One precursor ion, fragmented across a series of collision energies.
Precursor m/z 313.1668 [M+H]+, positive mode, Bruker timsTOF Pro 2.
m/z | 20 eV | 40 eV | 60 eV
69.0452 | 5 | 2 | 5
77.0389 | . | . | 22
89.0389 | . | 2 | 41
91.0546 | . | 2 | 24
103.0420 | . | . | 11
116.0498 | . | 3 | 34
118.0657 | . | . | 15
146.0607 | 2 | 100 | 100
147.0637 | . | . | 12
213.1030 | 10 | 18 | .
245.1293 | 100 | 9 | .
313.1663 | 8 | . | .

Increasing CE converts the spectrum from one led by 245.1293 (C14H17N2O2+) to one led by 146.0607 (C9H8NO+).
Fragments	245.1293 C14H17N2O2+; 213.1030 C13H13N2O+; 146.0607 C9H8NO+; 118.0657 C8H8N+; 116.0498 C8H6N+; 103.0420 C7H5N+; 91.0546 C7H7+; 89.0389 C7H5+
Formula	C17H20N4O2
Smiles	COc1cc(CN2CC(OC)CC2c2ncc[nH]2)ccc1C#N
Name	4-{[(4R)-2-(1H-imidazol-2-yl)-4-methoxypyrrolidin-1-yl]methyl}-2-methoxybenzonitrile
